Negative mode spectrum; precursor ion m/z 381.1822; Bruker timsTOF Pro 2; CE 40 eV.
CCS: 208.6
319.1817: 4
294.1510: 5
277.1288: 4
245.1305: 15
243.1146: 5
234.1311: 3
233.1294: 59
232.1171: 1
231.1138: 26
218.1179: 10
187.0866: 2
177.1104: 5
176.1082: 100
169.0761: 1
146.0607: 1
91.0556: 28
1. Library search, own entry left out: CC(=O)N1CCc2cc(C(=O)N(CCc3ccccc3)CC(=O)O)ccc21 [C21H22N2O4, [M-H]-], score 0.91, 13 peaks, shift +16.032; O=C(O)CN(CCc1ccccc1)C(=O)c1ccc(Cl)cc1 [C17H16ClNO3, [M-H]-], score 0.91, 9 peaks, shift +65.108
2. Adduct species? [M-H]-
3. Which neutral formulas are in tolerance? C22H26N2O4 (+0.6 ppm), C20H23FN6O (-5.9 ppm), C18H30N4OS2 (+8.8 ppm); 73 CHNOPSFCl formulas within 10 ppm
4. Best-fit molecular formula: C22H26N2O4
5. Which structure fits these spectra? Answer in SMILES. O=C(O)CN(CCc1ccccc1)C(=O)c1ccc(CN2CCOCC2)cc1
